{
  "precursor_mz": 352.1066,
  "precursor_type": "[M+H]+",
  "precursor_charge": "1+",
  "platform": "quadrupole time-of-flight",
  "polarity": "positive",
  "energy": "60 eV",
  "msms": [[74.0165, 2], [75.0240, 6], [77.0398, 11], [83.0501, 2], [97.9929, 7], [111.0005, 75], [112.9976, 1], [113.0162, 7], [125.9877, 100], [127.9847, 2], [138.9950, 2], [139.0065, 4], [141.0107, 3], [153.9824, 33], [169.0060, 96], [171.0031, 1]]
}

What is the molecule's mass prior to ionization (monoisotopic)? 351.0986. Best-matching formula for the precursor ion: C16H19ClN3O4+. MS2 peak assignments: 169.0060 C8H6ClO2+, 113.0162 C6H6Cl+, 111.0005 C6H4Cl+, 97.9929 C5H3Cl+, 77.0398 C6H5+. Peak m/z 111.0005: C6H4Cl+. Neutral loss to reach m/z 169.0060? C8H13N3O2. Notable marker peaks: 77.0398 = phenyl. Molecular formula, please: C16H18ClN3O4. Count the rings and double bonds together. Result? 9. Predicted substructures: amide; methoxy; benzene ring; aryl chloride. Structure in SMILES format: COc1ccc(Cl)cc1C(=O)NCC1CCOC1c1nc(C)no1.
